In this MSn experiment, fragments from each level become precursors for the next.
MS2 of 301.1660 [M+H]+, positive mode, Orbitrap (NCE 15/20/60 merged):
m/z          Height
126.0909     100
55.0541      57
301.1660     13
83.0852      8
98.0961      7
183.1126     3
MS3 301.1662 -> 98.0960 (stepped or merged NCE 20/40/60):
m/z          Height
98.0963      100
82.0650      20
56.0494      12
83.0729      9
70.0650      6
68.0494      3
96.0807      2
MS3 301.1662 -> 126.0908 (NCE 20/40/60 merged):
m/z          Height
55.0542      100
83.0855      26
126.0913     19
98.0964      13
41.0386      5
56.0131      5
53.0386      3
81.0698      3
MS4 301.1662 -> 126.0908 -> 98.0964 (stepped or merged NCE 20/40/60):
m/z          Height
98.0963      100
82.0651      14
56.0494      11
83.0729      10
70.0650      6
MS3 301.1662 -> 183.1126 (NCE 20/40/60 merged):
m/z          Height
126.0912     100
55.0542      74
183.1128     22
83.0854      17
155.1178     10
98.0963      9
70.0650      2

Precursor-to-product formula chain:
C16H21N4O2+ -(C10H9N3O2)-> C6H12N+
C16H21N4O2+ -(C9H9N3O)-> C7H12NO+ -(CO)-> C6H12N+
FORMULA: C16H20N4O2
SMILES: O=C(NCc1nc(-c2ccccc2)no1)N1CCCCCC1
